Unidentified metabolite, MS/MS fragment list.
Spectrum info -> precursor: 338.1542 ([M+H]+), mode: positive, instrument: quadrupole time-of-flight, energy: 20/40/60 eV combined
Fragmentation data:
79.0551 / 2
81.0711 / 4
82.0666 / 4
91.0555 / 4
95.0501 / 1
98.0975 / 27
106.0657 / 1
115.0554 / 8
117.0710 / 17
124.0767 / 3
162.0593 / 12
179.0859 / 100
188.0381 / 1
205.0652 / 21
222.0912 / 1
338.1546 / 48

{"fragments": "162.0593 C6H12NO2S+; 117.0710 C9H9+; 115.0554 C9H7+; 98.0975 C6H12N+; 91.0555 C7H7+; 82.0666 C5H8N+; 81.0711 C6H9+", "formula": "C16H23N3O3S", "groups": "sulfonamide, urea, benzene ring, piperidine", "smiles": "NS(=O)(=O)CC1CCN(C(=O)NC2Cc3ccccc3C2)CC1"}
